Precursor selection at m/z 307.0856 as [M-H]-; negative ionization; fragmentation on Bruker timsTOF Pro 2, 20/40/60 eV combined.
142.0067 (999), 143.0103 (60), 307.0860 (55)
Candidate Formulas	C15H17ClN2O3 (+0.3 ppm), C12H18ClFN2O4 (-3.4 ppm), C7H15F3N4O6 (-4.8 ppm), C8H14ClFN8O2 (+5.4 ppm), C12H17FO8 (+6.9 ppm); 54 CHNOPSFCl formulas within 10 ppm
Formula	C15H17ClN2O3
Fragments	142.0067 C6H5ClNO-
Smiles	CCc1onc(CC)c1CC(=O)Nc1cccc(Cl)c1O
